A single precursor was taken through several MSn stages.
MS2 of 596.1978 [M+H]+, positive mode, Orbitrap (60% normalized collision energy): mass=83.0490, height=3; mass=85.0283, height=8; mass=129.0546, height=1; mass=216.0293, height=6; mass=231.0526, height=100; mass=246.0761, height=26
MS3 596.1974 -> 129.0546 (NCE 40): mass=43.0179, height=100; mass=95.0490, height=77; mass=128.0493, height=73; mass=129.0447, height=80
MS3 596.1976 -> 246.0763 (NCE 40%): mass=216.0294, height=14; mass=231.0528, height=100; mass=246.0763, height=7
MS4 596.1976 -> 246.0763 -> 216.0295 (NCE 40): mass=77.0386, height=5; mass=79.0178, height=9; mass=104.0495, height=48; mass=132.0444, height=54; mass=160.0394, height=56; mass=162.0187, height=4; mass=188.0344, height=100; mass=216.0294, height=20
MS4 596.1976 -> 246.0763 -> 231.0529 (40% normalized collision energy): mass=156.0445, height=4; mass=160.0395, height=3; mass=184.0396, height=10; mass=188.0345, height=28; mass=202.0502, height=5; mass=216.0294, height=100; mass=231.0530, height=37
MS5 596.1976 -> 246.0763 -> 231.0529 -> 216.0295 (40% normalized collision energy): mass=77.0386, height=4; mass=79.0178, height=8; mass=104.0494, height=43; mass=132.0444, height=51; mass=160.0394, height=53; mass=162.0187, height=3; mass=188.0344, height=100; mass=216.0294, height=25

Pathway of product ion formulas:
C27H34NO14+ -(C21H25NO11)-> C6H9O3+
C27H34NO14+ -(C14H22O10)-> C13H12NO4+ -(C2H6)-> C11H6NO4+
C27H34NO14+ -(C14H22O10)-> C13H12NO4+ -(CH3)-> C12H9NO4+ -(CH3)-> C11H6NO4+
Q: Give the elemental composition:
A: C27H33NO14
Q: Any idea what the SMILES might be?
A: COc1c2ccoc2nc2c(OC)c(OC3OC(C)C(O)C(OC4OC(CO)C(O)C(O)C4O)C3OC(C)=O)ccc12
Q: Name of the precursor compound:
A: Haplosidine
Q: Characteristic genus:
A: Haplophyllum
